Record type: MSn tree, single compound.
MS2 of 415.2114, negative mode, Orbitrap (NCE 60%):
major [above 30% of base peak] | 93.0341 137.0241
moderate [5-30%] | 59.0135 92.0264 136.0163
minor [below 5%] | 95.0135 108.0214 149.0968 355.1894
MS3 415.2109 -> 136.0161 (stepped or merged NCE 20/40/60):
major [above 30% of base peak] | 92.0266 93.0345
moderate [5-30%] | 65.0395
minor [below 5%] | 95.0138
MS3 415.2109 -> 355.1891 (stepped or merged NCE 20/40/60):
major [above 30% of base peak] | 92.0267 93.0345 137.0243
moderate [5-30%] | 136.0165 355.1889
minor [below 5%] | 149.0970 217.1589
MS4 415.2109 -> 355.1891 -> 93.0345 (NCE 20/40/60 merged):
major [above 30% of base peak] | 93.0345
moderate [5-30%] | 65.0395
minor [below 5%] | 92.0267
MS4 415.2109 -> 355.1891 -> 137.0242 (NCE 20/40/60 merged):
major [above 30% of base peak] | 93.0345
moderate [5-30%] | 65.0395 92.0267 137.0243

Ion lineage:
C24H31O6- -(C17H27O3)-> C7H4O3-
C24H31O6- -(C2H4O2)-> C22H27O4- -(C16H22O3)-> C6H5O-
C24H31O6- -(C2H4O2)-> C22H27O4- -(C15H22O)-> C7H5O3-
Q: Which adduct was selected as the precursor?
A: [M-H]-
Q: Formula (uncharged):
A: C24H32O6
Q: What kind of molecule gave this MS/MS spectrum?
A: Prenol lipids / Sesquiterpenoids
Q: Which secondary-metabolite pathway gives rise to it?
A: Terpenoids > Sesquiterpenoids > Daucane sesquiterpenoids
Q: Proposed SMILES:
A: c1cc(O)ccc1C(=O)OC1CC(C)=CCC2(C)C(OC(C)=O)CC(O)(C(C)C)C12
Q: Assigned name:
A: 8-Daucene-2,4,6-triol, O-(4-Hydroxybenzoyl), 2-Ac
Q: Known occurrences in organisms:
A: Ferula communis
